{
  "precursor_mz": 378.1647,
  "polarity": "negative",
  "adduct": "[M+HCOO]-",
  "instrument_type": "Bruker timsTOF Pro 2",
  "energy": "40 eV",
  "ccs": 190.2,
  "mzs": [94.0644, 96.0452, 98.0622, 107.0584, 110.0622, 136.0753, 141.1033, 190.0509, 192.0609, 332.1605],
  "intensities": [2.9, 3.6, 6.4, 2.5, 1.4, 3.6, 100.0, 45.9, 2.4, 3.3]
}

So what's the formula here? C17H23N3O4
Predicted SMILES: CC1CCC(C(N)=O)CN1C(=O)C1CC(=O)N(Cc2ccco2)C1
Known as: 1-{1-[(furan-2-yl)methyl]-5-oxopyrrolidine-3-carbonyl}-6-methylpiperidine-3-carboxamide
